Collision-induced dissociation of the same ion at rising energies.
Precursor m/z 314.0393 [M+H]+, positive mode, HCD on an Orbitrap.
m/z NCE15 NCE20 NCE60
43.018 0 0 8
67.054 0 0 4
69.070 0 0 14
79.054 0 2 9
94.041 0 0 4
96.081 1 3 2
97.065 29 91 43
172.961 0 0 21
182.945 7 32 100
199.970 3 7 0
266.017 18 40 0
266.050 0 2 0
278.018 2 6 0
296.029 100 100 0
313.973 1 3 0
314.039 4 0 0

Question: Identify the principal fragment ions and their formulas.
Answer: 296.029 C13H15BrNO2+; 266.017 C12H13BrNO+; 97.065 C6H9O+; 69.070 C5H9+
Question: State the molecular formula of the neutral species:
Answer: C13H16BrNO3
Question: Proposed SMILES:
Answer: c1c(Br)cccc1C(=O)NCC1(O)CCOCC1
